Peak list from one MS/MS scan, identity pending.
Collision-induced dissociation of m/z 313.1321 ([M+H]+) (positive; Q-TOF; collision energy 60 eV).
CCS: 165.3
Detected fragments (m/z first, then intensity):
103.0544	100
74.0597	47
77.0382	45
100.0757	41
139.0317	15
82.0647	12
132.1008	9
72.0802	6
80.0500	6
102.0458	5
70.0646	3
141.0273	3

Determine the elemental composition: C15H21ClN2O3. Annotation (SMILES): COCC1CN(C(=O)NCCc2ccccc2Cl)CCO1. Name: N-[2-(2-chlorophenyl)ethyl]-2-(methoxymethyl)morpholine-4-carboxamide.
